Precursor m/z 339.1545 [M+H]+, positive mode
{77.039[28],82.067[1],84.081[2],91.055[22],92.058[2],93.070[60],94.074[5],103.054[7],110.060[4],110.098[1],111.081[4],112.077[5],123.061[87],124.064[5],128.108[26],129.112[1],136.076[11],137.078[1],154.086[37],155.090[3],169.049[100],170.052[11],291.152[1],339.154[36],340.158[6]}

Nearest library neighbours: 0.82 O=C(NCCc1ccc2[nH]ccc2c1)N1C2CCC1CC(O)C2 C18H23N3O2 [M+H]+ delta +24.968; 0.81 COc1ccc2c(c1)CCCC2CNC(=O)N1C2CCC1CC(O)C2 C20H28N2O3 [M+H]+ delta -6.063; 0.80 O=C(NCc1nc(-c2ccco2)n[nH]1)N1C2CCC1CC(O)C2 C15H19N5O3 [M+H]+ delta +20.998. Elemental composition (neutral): C17H23FN2O2S. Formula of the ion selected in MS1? C17H24FN2O2S+. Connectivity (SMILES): CSCc1cc(F)ccc1CNC(=O)N1C2CCC1CC(O)C2. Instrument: Bruker timsTOF Pro 2. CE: 20/40/60 eV combined. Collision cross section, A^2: 180.4.
